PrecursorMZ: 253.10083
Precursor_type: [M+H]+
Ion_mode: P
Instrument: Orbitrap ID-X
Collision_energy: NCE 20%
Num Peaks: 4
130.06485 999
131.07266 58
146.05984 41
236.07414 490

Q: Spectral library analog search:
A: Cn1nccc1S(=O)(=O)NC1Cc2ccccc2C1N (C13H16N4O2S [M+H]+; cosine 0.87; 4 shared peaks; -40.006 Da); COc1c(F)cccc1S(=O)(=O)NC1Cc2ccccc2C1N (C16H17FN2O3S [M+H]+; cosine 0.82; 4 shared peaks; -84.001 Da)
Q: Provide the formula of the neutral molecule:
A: C12H16N2O2S
Q: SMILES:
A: NC1c2ccccc2CC1NS(=O)(=O)C1CC1
